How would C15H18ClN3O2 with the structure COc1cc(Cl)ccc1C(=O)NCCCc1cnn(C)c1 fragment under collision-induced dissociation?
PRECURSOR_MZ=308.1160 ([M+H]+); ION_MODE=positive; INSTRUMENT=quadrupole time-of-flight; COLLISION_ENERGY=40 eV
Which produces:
pic 77.039 / 2
pic 95.061 / 3
pic 111.000 / 7
pic 113.016 / 2
pic 125.987 / 6
pic 153.982 / 3
pic 169.006 / 100
